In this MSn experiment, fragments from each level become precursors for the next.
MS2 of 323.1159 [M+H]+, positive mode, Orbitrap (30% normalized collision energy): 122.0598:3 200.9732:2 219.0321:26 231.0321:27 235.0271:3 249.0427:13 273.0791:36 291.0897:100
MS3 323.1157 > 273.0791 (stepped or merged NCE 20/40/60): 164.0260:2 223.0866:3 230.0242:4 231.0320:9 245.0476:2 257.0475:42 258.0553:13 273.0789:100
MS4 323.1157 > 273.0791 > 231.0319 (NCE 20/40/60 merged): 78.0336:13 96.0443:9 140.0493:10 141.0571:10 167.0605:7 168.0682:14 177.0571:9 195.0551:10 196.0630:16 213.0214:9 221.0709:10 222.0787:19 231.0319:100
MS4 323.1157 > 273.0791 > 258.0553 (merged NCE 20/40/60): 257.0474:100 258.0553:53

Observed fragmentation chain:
C16H20ClN2O3+ -(CH6O2)-> C15H14ClN2O+ -(C3H6)-> C12H8ClN2O+
C16H20ClN2O3+ -(CH6O2)-> C15H14ClN2O+ -(CH3)-> C14H11ClN2O+
1. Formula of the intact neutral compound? C16H19ClN2O3
2. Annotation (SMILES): COC(=O)c1c(NCCC(C)C)c2cccc(Cl)c2[nH]c1=O
3. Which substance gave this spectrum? METHYL 8-CHLORO-4-[(3-METHYLBUTYL)AMINO]-2-OXO-1,2-DIHYDROQUINOLINE-3-CARBOXYLATE
